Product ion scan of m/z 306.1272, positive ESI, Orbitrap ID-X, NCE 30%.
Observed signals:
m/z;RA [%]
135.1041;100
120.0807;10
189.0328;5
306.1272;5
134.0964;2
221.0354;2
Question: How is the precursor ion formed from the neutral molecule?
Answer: [M+H]+
Question: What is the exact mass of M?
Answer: 305.1198
Question: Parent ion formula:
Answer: C15H20N3O2S+
Question: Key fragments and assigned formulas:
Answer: 135.1041 C9H13N+; 120.0807 C8H10N+
Question: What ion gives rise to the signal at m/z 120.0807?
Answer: C8H10N+
Question: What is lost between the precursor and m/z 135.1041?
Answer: C6H7N2O2S
Question: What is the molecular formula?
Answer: C15H19N3O2S
Question: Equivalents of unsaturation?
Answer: 8
Question: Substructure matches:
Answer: aniline nitrogen; sulfonamide; benzene ring; imidazole
Question: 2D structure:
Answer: CCc1cccc(C)c1NS(=O)(=O)c1cnc2n1CCC2
